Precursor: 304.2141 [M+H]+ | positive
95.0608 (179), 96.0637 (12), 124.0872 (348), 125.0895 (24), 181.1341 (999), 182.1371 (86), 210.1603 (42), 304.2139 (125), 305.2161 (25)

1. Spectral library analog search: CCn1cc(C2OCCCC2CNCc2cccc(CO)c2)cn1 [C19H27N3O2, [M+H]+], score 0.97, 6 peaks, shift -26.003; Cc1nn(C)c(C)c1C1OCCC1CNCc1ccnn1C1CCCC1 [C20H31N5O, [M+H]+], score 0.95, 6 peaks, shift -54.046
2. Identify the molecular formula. C16H25N5O
3. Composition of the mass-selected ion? C16H26N5O+
4. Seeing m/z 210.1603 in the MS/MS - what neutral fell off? C5H6N2
5. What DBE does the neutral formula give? 7
6. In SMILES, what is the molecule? C1(CNCc2n[nH]cc2C)CCCOC1c1ccnn1CC
7. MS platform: Bruker timsTOF Pro 2
8. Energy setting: 20 eV
9. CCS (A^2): 173.7
